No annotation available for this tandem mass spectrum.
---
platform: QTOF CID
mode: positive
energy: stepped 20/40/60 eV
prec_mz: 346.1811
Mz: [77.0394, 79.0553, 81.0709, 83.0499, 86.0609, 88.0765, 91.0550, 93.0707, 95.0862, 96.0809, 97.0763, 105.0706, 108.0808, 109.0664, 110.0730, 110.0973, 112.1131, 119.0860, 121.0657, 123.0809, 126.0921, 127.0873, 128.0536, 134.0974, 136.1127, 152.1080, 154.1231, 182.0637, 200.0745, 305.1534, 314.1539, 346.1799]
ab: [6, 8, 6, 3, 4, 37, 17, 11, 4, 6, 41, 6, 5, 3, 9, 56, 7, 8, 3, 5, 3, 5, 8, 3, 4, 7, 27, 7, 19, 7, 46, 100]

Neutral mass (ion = [M+H]+): 346.1811 - 1.0073 = 345.1738 Da.
Formula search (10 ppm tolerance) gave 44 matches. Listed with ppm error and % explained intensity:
C14H25FN5O2P +2.4 ppm, 98%
C13H21F2N7O2 +3.9 ppm, 100%
C15H27N3O4S +4.6 ppm, 100%
C15H27N3O4S and C13H21F2N7O2 explain the fragments about equally well. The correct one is C15H27N3O4S (+4.6 ppm, RDBE 4).
What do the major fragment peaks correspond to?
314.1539 C14H24N3O3S+, loss of methanol (CH4O)
154.1231 C9H16NO+, loss of C6H12N2O3S
110.0973 C7H12N+, loss of C8H16N2O4S
97.0763 C5H9N2+, loss of C10H19NO4S
88.0765 C4H10NO+, loss of C11H18N2O3S
It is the C15H27N3O4S compound drawn as COCCN(CCC#N)S(=O)(=O)N1CCCC2(CCOCC2)C1.
Some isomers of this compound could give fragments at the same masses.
